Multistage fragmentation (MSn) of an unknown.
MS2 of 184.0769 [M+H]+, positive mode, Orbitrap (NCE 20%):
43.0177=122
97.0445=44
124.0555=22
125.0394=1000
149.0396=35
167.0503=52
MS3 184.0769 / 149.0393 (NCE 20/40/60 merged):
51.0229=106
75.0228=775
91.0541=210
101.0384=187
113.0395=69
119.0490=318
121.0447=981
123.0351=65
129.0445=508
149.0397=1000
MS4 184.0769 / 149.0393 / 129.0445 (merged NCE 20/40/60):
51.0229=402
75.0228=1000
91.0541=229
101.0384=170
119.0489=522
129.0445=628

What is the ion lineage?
C9H11FNO2+, minus H5NO gives C9H6FO+
Formula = C9H10FNO2
Smiles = NC(CC(=O)O)c1cccc(F)c1
Name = 3-amino-3-(3-fluorophenyl)propanoic acid
